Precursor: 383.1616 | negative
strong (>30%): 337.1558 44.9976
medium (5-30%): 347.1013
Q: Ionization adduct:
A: [M+HCOO]-
Q: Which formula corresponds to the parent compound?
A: C20H22N2O3
Q: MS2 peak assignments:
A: 337.1558 C20H21N2O3-
Q: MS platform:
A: Orbitrap ID-X
Q: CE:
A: NCE 20%
